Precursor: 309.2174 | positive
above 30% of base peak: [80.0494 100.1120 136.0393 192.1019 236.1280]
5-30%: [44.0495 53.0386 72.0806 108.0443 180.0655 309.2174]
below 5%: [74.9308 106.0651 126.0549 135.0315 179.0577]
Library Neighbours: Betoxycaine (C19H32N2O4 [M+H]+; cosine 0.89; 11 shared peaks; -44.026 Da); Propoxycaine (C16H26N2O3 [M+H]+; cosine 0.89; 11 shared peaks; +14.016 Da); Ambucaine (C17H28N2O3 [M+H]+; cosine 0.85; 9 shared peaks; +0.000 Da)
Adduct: [M+H]+
Formula: C17H28N2O3
Class: Benzene and substituted derivatives / Benzoic acids and derivatives
Groups: ester, tertiary amine, aniline nitrogen, benzene ring
Name: Oxybuprocaine
Smiles: C(C)N(CC)CCOC(=O)c1ccc(N)c(OCCCC)c1
Instrument: Orbitrap ID-X, MSn scans merged into one pseudo-MS2
Collision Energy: merged NCE 20/30/40/60
